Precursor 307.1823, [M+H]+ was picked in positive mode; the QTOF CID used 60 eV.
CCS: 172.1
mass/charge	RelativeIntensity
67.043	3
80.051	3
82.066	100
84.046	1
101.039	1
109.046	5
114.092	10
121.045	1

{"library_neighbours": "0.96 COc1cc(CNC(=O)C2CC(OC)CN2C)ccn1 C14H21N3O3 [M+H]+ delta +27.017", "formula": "C17H23FN2O2", "precursor_ion": "C17H24FN2O2+", "groups": "amide; methoxy; tertiary amine; benzene ring; pyrrolidine; aryl fluoride", "smiles": "COC1CC(C(=O)NCC2(c3cccc(F)c3)CC2)N(C)C1", "name": "(2S,4S)-N-{[1-(3-fluorophenyl)cyclopropyl]methyl}-4-methoxy-1-methylpyrrolidine-2-carboxamide"}
